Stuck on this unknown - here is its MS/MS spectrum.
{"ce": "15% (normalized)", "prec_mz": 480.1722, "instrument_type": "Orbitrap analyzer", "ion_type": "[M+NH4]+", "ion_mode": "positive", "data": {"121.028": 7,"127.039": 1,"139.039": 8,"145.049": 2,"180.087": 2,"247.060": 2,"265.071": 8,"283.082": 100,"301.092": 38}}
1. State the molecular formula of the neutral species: C19H26O13
2. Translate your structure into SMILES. O=C(OCC1OC(OC2(CO)OC(CO)C(O)C2O)C(O)C(O)C1O)c1ccc(O)cc1
3. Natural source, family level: Bignoniaceae
